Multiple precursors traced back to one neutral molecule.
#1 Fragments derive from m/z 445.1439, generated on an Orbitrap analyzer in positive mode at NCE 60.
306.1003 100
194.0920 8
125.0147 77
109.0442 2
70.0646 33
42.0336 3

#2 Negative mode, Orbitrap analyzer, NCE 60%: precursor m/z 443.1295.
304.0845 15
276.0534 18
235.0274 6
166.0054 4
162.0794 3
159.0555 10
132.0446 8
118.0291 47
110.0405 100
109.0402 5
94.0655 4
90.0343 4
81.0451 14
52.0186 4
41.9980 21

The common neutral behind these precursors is 444.1366 from 445.1439 as [M+H]+; 444.1368 from 443.1295 as [M-H]-.
From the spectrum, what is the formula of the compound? C22H22ClFN4O3. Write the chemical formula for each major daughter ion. from the [M-H]- precursor, 304.0845 C15H15ClN3O2-, 276.0534 C13H11ClN3O2-, 110.0405 C6H5FN-, 81.0451 C4H5N2-, 41.9980 CNO-. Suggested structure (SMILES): O=C(CN1CCC2(CC1)NC(=O)N(Cc1ccc(Cl)cc1)C2=O)Nc1ccccc1F.
